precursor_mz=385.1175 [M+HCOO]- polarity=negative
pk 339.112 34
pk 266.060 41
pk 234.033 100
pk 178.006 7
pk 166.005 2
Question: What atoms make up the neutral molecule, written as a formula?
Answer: C16H21ClN2O4
Question: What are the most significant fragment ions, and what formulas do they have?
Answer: 339.112 C16H20ClN2O4-, 266.060 C13H13ClNO3-, 234.033 C12H9ClNO2-, 178.006 C9H5ClNO-
Question: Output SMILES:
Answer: CNC(=O)CC1(O)CCCN(C(=O)c2cc(Cl)ccc2OC)C1
Question: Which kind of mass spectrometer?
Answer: Bruker timsTOF Pro 2
Question: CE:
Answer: stepped 20/40/60 eV
Question: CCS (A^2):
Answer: 184.4
